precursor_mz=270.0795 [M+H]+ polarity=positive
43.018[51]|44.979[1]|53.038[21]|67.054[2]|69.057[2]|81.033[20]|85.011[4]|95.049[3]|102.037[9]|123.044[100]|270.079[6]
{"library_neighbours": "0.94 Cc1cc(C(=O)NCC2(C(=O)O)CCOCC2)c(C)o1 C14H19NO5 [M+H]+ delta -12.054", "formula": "C12H15NO4S", "smiles": "Cc1cc(C(=O)NC2(C(=O)O)CCSC2)c(C)o1", "instrument": "Orbitrap ID-X, MSn scans merged into one pseudo-MS2", "collision_energy": "merged NCE 15/20/40/60"}
